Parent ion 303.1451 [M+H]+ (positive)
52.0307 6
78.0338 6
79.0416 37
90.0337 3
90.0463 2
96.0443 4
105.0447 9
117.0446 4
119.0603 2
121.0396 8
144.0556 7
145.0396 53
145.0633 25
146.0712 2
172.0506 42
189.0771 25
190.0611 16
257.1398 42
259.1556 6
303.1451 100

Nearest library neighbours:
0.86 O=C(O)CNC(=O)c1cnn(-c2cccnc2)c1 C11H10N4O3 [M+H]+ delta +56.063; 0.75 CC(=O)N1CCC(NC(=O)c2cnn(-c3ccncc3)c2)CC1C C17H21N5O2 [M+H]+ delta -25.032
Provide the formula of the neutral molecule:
C15H18N4O3
Fragmentation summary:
257.1398 C14H17N4O+; 189.0771 C9H9N4O+; 172.0506 C9H6N3O+; 145.0633 C8H7N3+; 79.0416 C5H5N+
Inferred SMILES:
CCC(C)C(NC(=O)c1cnn(-c2cccnc2)c1)C(=O)O
MS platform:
Orbitrap ID-X, MSn scans merged into one pseudo-MS2
Energy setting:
stepped or merged NCE 20/40/45/60
